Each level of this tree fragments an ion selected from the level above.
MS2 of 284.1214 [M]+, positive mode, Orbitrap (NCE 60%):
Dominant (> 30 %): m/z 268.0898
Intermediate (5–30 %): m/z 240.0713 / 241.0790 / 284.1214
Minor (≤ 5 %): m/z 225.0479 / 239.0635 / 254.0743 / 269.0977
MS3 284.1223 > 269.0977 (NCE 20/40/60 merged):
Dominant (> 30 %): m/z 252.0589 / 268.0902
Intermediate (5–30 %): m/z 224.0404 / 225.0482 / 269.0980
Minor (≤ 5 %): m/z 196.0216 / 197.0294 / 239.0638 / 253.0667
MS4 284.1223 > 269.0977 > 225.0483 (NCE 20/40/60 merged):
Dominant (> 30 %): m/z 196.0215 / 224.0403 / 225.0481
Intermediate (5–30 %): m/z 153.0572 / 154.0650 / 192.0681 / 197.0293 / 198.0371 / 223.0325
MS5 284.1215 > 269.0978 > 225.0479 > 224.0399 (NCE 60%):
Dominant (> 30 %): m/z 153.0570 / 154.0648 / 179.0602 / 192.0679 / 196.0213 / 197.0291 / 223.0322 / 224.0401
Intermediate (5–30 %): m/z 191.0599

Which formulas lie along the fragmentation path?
C16H18N3S+ -(CH3)-> C15H15N3S+ -(C2H6N)-> C13H9N2S+ -(H)-> C13H8N2S+
Question: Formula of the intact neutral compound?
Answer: C16H18N3S+
Question: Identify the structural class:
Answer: Benzothiazines
Question: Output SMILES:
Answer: CN(C)c1ccc2nc3ccc(=[N+](C)C)cc-3sc2c1
